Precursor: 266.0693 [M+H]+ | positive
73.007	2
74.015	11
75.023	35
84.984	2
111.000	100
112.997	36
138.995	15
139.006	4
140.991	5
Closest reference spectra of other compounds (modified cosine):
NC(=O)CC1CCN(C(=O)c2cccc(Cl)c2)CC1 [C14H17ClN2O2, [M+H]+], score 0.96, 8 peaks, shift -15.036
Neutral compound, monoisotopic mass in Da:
265.0618
Elemental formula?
C12H12ClN3O2
Write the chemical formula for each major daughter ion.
138.995 C7H4ClO+; 111.000 C6H4Cl+; 75.023 C6H3+; 74.015 C6H2+
Putative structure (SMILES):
CC(C)(NC(=O)c1ccc(Cl)cc1)c1ncon1
MS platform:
Bruker timsTOF Pro 2
CE:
60 eV
CCS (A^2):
156.3
